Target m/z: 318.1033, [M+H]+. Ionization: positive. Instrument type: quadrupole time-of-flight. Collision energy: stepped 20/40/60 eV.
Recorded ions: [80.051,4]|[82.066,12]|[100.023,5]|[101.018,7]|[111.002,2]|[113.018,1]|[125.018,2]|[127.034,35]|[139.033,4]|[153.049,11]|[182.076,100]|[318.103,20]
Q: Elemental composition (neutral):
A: C14H15N5O2S
Q: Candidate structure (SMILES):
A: c1(N2CCN(Cc3nc(-c4ccoc4)no3)CC2)nccs1
